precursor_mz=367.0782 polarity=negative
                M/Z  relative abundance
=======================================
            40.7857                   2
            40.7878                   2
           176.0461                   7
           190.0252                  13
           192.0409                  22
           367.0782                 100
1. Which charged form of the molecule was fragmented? [M-H]-
2. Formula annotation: C16H12N6O5
3. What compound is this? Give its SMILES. O=[N+]([O-])c1ccc2nc(COCc3nc4ccc([N+](=O)[O-])cc4[nH]3)[nH]c2c1
4. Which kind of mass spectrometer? Orbitrap ID-X
5. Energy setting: 20% (normalized)
